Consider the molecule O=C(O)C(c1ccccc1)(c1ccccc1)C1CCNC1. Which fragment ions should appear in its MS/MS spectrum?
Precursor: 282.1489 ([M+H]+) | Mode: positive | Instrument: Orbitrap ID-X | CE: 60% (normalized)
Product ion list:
over 30%:
167.086 [C13H11+] 129.070 [C10H9+] 91.054 [C7H7+]
5 to 30%:
165.070 [C13H9+] 152.062 128.062 [C10H8+] 68.049 [C4H6N+] 69.057 [C4H7N+] 166.078 [C13H10+]
